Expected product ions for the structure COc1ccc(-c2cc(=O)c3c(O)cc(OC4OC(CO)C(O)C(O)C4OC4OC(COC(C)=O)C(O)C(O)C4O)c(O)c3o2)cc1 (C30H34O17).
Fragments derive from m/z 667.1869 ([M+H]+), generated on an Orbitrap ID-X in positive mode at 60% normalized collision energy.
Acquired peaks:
133.0646,"2"
258.0521,"19" "C14H10O5+"
286.0474,"24" "C15H10O6+"
301.0707,"100" "C16H13O6+"
